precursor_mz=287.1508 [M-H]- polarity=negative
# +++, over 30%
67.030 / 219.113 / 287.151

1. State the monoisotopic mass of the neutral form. 288.1586
2. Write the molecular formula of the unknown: C15H20N4O2
3. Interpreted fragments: 219.113 C12H15N2O2-; 67.030 C3H3N2-
4. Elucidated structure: CCc1[nH]c(=O)c(C(=O)N(C)CCn2cccn2)cc1C
5. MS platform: Orbitrap ID-X
6. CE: NCE 20%
